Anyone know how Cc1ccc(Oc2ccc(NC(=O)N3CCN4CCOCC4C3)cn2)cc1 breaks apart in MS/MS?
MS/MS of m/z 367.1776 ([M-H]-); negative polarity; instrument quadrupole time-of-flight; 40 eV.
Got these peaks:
m/z|rel. int.|label
91.0309|2.8|C5H3N2-
134.0128|4.6|C6H2N2O2-
135.0197|15.5|C6H3N2O2-
155.0644|4.4|
181.0772|16.2|C12H9N2-
199.0885|3.0|C12H11N2O-
225.0666|100.0|C13H9N2O2-
367.1756|36.5|C20H23N4O3-
CCS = 213.6
